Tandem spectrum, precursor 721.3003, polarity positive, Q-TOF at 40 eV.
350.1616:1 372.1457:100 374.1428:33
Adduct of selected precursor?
[2M+Na]+
What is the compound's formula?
C18H24ClN3O2
Ion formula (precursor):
C36H48Cl2N6NaO4+
